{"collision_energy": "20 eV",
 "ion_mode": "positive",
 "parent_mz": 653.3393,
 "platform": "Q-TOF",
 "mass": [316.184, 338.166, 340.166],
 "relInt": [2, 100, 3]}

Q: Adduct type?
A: [2M+Na]+
Q: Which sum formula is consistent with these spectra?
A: C18H22FN3O
